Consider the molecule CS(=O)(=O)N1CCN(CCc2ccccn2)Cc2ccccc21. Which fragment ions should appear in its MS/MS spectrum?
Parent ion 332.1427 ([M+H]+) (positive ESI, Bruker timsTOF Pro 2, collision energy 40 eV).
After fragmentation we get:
│ Ion m/z │ relative abundance (%) │
│ 239.086 │ 100 │
│ 132.081 │ 71 │
│ 160.100 │ 39 │
│ 118.066 │ 8 │
│ 131.068 │ 4 │
│ 159.092 │ 3 │
Ion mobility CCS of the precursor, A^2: 171.0
